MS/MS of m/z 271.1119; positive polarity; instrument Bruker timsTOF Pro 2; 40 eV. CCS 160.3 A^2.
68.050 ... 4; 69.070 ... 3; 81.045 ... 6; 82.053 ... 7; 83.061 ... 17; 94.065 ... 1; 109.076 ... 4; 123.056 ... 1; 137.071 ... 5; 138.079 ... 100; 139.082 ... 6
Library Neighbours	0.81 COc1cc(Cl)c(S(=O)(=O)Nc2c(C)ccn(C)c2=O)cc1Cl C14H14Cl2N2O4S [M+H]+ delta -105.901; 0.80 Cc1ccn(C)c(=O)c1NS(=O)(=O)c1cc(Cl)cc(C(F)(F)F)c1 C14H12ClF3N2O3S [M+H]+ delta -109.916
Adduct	[M+H]+
Candidate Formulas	C12H18N2O3S (+3.0 ppm), C17H15FO2 (-3.6 ppm), C7H19ClN6OS (+6.2 ppm); 28 CHNOPSFCl formulas within 10 ppm
Formula	C12H18N2O3S
Groups	sulfone
Smiles	C1CCC(S(=O)(=O)C(C)c2nc(C3CC3)no2)C1
